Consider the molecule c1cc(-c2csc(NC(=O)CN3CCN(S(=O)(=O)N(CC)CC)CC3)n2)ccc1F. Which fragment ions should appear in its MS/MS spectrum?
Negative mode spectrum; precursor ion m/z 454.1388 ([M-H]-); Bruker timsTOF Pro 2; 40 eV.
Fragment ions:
{"peaks": [
  {"mz": 71.991, "intensity": 6, "ann": "C2H2NS-"},
  {"mz": 136.044, "intensity": 6, "ann": "C4H10NO2S-"},
  {"mz": 151.055, "intensity": 2},
  {"mz": 192.017, "intensity": 66},
  {"mz": 193.024, "intensity": 96, "ann": "C9H6FN2S-"},
  {"mz": 260.030, "intensity": 10, "ann": "C12H7FN3OS-"},
  {"mz": 262.046, "intensity": 12, "ann": "C12H9FN3OS-"},
  {"mz": 274.048, "intensity": 4},
  {"mz": 276.061, "intensity": 3, "ann": "C13H11FN3OS-"},
  {"mz": 290.078, "intensity": 2},
  {"mz": 301.094, "intensity": 6},
  {"mz": 302.129, "intensity": 17},
  {"mz": 303.073, "intensity": 96, "ann": "C14H12FN4OS-"},
  {"mz": 305.075, "intensity": 3},
  {"mz": 317.088, "intensity": 7, "ann": "C15H14FN4OS-"},
  {"mz": 454.139, "intensity": 100, "ann": "C19H25FN5O3S2-"}
]}
